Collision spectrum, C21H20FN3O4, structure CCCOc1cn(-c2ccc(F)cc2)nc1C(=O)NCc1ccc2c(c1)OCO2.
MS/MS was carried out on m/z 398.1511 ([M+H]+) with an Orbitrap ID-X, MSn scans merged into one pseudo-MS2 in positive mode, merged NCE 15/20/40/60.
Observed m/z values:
398.1509=8 = C21H21FN3O4+; 135.0437=100 = C8H7O2+; 105.0445=5 = C6H5N2+; 105.0333=11 = C7H5O+; 95.0490=18 = C6H7O+; 79.0540=10 = C6H7+; 77.0384=30 = C6H5+; 51.0229=50
